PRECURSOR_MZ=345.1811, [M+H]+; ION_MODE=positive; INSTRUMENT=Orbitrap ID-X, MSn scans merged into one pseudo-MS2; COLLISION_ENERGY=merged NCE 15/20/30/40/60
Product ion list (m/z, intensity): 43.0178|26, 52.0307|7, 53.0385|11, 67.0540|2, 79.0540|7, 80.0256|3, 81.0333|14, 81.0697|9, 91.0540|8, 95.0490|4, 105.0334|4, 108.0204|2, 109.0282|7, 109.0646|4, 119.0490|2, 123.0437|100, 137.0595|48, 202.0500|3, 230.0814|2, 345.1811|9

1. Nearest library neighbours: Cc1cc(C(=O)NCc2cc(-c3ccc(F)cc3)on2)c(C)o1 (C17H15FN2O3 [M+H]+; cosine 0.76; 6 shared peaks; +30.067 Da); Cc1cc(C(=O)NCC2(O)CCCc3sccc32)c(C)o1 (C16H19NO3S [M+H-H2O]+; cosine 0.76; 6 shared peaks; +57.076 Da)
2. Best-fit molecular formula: C19H24N2O4
3. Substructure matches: amide; piperazine; furan
4. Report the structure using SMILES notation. CCCc1occc1C(=O)N1CCN(C(=O)c2cc(C)oc2C)CC1
